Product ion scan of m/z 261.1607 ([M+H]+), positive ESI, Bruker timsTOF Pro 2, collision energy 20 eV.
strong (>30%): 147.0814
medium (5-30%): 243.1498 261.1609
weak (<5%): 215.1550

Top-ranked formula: C15H20N2O2. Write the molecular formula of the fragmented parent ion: C15H21N2O2+. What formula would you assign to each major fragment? 243.1498 C15H19N2O+, 215.1550 C14H19N2+, 147.0814 C10H11O+. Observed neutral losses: H2O (water) to 243.1498. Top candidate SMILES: CC(C)c1ccc(C(=O)NC2CCCNC2=O)cc1.
